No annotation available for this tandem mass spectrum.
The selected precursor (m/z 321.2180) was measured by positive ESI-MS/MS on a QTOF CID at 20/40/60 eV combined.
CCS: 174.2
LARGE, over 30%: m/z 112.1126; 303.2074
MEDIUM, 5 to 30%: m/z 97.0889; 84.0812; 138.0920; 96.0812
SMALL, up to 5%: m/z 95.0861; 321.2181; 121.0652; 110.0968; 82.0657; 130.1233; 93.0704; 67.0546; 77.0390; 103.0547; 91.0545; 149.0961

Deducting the [M+H]+ adduct from the precursor gives 321.2180 - 1.0073 = 320.2107 Da.
10 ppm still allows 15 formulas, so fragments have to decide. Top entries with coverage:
C11H28N8OS +0.1 ppm, 96%
C18H28N2O3 +2.3 ppm, 100%
C12H29N6O2P +5.5 ppm, 96%
C11H25FN8O2 +7.1 ppm, 96%
Highest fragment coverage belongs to C18H28N2O3, which deviates by +2.3 ppm and has RDBE 6.
Diagnostic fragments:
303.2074 C18H27N2O2+, loss of water (H2O)
138.0920 C8H12NO+, loss of C10H17NO2
112.1126 C7H14N+, loss of C11H15NO3
97.0889 C6H11N+, loss of C12H18NO3
84.0812 C5H10N+, loss of C13H19NO3
What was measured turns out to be CCOc1cccc(CCNC(=O)N2CCCC2C(C)(C)O)c1, i.e. C18H28N2O3.
